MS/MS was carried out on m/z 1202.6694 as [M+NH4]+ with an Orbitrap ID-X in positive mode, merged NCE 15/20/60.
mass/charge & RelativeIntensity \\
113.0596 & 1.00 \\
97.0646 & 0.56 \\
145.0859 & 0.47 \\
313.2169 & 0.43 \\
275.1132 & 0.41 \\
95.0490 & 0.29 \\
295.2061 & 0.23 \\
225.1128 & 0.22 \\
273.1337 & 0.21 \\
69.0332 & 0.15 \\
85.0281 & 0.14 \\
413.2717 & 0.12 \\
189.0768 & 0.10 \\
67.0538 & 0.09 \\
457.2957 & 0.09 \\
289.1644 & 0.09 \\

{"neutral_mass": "1184.6342", "formula": "C60H96O23", "precursor_ion": "C60H100NO23+", "fragments": "313.2169 C21H29O2+; 113.0596 C6H9O2+; 97.0646 C6H9O+", "class": "Lipids and lipid-like molecules > Steroids and steroid derivatives > Steroidal glycosides", "np_class": "Terpenoids; Steroids; Pregnane steroids", "name": "Hoodigoside G", "smiles": "CC=C(C)C(=O)OC1CC2C(CC=C3CC(OC4CC(OC)C(OC5CC(OC)C(OC6OC(C)C(OC7CC(OC)C(OC8OC(CO)C(O)C(O)C8O)C(C)O7)C(OC)C6O)C(C)O5)C(C)O4)CCC32C)C2(O)CCC(C(C)=O)C12C", "reported_from": "Hoodia gordonii"}
